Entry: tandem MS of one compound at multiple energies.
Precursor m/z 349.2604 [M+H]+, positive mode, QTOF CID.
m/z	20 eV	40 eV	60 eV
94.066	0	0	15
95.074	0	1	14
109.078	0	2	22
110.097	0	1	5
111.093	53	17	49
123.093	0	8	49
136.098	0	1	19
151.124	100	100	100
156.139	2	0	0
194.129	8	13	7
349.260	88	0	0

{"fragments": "194.129 C10H16N3O+, 151.124 C9H15N2+, 123.093 C7H11N2+, 111.093 C6H11N2+, 109.078 C6H9N2+, 95.074 C6H9N+, 94.066 C6H8N+", "formula": "C19H32N4O2", "name": "3-{3-ethoxyspiro[3.3]heptan-1-yl}-1-[1-(1,3,5-trimethyl-1H-pyrazol-4-yl)propyl]urea", "smiles": "CCOC1CC(NC(=O)NC(CC)c2c(C)nn(C)c2C)C12CCC2"}
